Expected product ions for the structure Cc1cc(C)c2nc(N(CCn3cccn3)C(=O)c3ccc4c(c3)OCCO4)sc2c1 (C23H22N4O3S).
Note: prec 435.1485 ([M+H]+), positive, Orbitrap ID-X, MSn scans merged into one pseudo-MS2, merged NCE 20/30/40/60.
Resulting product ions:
Masse 50.015 Int. 36
Masse 51.023 Int. 97
Masse 53.002 Int. 24
Masse 55.018 Int. 154
Masse 77.038 Int. 60 C6H5+
Masse 79.018 Int. 109 C5H3O+
Masse 79.054 Int. 96 C6H7+
Masse 95.049 Int. 36 C6H7O+
Masse 107.013 Int. 483 C6H3O2+
Masse 153.054 Int. 75
Masse 163.039 Int. 1000 C9H7O3+
Masse 163.050 Int. 197
Masse 435.149 Int. 25 C23H23N4O3S+
